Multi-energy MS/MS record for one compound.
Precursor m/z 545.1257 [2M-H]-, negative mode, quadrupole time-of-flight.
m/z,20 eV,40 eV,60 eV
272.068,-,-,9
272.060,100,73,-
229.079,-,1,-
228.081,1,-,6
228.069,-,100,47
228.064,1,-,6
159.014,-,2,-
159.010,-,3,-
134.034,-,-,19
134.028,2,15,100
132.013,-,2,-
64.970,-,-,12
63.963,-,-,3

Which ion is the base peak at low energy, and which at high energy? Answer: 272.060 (C11H14NO5S-) and 134.028 (C4H8NO2S-), respectively.
Product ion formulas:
272.060 C11H14NO5S-, 228.069 C10H14NO3S-, 134.028 C4H8NO2S-, 64.970 HO2S-
Write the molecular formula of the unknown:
C11H15NO5S
Identify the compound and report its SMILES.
Cc1cc(S(=O)(=O)N2CCC(C(=O)O)C2)c(C)o1
